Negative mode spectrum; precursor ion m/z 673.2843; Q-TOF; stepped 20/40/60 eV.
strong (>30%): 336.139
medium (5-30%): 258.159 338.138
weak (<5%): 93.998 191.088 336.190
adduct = [2M-H]-
neutral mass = 337.1460
formula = C16H23N3O3S
precursor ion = C32H45N6O6S2-
fragments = 336.139 C16H22N3O3S-; 93.998 CH4NO2S-
smiles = CS(=O)(=O)NC1CCCC1CNC(=O)C1CC1c1cccnc1
